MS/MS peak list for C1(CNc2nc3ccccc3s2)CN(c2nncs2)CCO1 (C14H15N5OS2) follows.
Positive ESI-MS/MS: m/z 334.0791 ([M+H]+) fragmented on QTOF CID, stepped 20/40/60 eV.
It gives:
DOMINANT, >30%: 334.0795, 189.0486 | INTERMEDIATE, 5-30%: 128.0282, 184.0543, 163.0333, 207.0590, 162.0377, 136.0218
CCS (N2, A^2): 169.8
